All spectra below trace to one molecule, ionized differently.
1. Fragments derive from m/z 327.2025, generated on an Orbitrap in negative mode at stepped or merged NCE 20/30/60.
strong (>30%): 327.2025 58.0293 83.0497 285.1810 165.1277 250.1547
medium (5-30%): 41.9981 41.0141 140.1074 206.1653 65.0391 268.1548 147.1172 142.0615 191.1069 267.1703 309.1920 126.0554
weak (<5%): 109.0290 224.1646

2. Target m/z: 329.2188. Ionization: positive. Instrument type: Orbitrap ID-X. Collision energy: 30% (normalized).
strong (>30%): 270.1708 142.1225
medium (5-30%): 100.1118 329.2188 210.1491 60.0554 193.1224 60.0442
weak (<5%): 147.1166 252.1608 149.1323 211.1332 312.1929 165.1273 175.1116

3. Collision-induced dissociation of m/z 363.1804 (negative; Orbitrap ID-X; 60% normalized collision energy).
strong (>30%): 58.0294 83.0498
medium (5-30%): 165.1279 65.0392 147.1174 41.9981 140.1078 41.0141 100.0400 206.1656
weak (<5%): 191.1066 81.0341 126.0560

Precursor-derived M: 328.2098 from 327.2025 as [M-H]-; 328.2115 from 329.2188 as [M+H]+; 328.2110 from 363.1804 as [M+Cl]-.
{"formula": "C15H28N4O4", "fragments": "from the [M-H]- precursor, 250.1547 C13H20N3O2-; 165.1277 C11H17O-; 83.0497 C5H7O-; 58.0293 C2H4NO-; 41.9981 CNO-", "class": "Organic acids and derivatives > Carboxylic acids and derivatives > Amino acids, peptides, and analogues", "smiles": "CCC(CC)C(NC(C)=O)C1C(N=C(N)N)CC(C(=O)O)C1O", "name": "Peramivir"}
